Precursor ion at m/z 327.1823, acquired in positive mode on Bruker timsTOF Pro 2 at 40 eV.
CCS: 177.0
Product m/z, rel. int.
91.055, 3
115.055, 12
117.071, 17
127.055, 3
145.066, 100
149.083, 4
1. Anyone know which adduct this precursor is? [M+H]+
2. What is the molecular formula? C18H22N4O2
3. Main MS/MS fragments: 145.066 C10H9O+; 117.071 C9H9+; 115.055 C9H7+
4. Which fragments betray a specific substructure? 91.055 = benzyl/tropylium
5. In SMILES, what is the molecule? COC1CC(c2nc(C)n[nH]2)N(CC2=Cc3ccccc3OC2)C1
